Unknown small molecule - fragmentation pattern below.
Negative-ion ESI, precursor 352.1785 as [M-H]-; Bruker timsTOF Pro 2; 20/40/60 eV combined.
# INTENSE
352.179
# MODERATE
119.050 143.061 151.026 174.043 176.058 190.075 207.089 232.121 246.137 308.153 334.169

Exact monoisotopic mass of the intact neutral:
353.1852
Elemental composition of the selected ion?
C19H22N5O2-
Write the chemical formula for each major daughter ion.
334.169 C19H20N5O-; 308.153 C17H18N5O-; 246.137 C12H16N5O-; 232.121 C11H14N5O-; 190.075 C8H8N5O-; 176.058 C7H6N5O-; 174.043 C7H4N5O-; 119.050 C8H7O-
Neutral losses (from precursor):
H2O (water) to 334.169
Which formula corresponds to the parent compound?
C19H23N5O2
Deduced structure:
CC(C)(C)n1ncc2c(=O)[nH]c(N3CCOC(c4ccccc4)C3)nc21
